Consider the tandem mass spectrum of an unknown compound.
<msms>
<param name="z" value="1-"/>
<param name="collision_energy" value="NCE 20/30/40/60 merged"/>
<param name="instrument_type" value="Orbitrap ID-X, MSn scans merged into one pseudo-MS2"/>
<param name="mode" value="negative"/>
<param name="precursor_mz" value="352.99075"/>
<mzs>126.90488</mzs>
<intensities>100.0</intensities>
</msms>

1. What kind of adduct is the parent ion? [M-H]-
2. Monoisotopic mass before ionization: 353.9978
3. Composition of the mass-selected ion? C12H10IN4O-
4. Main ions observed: 126.90488 I-
5. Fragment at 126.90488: I-
6. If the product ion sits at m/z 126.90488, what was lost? C12H10N4O
7. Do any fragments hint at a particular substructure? 126.90488 = iodide
8. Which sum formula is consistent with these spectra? C12H11IN4O
9. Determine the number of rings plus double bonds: 9
10. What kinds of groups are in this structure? amide; benzene ring; pyrazole
11. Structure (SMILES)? Cn1nccc1C=NNC(=O)c1ccccc1I
12. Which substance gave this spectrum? 2-iodo-N'-[(1-methyl-1H-pyrazol-5-yl)methylene]benzohydrazide
